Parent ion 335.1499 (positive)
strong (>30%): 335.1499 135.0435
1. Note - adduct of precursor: [M+H]+
2. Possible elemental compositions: C19H18N4O2 (-1.1 ppm), C14H21F3N4S (-3.8 ppm), C15H27Cl2F3 (-4.7 ppm); 29 CHNOPSFCl formulas within 5 ppm
3. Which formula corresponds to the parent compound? C19H18N4O2
4. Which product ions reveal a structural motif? 135.0435 = methylenedioxybenzyl or methoxybenzoyl
5. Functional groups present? benzene ring
6. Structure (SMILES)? Cc1ccc(-c2nnc(C)c(NCc3ccc4c(c3)OCO4)n2)cc1
7. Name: N-[(2H-1,3-BENZODIOXOL-5-YL)METHYL]-6-METHYL-3-(4-METHYLPHENYL)-1,2,4-TRIAZIN-5-AMINE
8. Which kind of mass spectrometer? Orbitrap ID-X
9. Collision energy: NCE 20
